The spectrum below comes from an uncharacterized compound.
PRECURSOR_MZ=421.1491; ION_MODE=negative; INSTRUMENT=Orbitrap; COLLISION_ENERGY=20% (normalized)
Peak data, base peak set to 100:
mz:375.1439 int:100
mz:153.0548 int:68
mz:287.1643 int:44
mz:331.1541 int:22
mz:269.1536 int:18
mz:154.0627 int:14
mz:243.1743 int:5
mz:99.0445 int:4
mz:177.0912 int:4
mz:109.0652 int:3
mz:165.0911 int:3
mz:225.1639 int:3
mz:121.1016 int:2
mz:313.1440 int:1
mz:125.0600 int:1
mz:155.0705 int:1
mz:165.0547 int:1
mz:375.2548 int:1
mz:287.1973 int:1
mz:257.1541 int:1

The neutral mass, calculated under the [M+HCOO]- assumption, is 421.1491 - 44.9982 = 376.1509 Da.
The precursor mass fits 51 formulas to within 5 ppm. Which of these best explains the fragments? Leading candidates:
C14H25N4O6P -0.7 ppm, 100%
C15H25ClN4O5 -1.2 ppm, 99%
C14H25FN6OS2 -1.7 ppm, 100%
C20H24O7 -3.5 ppm, 100%
Rather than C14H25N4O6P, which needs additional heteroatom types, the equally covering C20H24O7 is selected (-3.5 ppm, RDBE 9).
Assigned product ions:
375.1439 C20H23O7-, loss of formic acid from the adduct (CH2O2)
331.1541 C19H23O5-, loss of C2H2O4
287.1643 C18H23O3-, loss of C3H2O6
269.1536 C18H21O2-, loss of C3H4O7
243.1743 C17H23O-, loss of C4H2O8
154.0627 C8H10O3-, loss of C13H15O6
153.0548 C8H9O3-, loss of C13H16O6
Suggested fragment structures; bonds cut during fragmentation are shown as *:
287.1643 *C(C)=CC=CC1(C)OC(=O)C23CC=C(*)CCC2(O)C1CC3
154.0627 *OC(*)(C)C=CC=C(C)C(=O)O
153.0548 *OC(*)(C)C=CC=C(C)C(=O)O
These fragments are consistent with Demethoxydeacetoxypseudolaric acid b, C20H24O7 (CC(=CC=CC1(C)OC(=O)C23CC=C(C(=O)O)CCC2(O)C1CC3)C(=O)O).
